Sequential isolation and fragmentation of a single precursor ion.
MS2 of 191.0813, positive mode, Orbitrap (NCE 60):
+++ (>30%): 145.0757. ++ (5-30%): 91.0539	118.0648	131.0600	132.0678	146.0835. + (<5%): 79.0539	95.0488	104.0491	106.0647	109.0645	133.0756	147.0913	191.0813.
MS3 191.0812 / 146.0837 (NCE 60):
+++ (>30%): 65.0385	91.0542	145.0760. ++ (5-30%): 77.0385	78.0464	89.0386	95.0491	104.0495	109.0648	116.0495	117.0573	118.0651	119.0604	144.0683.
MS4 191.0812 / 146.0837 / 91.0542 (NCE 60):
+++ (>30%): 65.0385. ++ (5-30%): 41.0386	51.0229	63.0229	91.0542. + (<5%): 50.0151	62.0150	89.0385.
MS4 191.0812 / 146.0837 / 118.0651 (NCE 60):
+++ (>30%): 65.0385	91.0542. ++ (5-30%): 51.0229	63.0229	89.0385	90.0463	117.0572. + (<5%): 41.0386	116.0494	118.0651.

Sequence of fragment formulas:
C10H11N2O2+, minus CHO2 gives C9H10N2+, minus CH2N gives C8H8N+
Adduct	[M+H]+
Formula	C10H10N2O2
Smiles	Cc1ccc2ncn(CC(=O)O)c2c1
Name	2-(6-methyl-1H-1,3-benzodiazol-1-yl)acetic acid
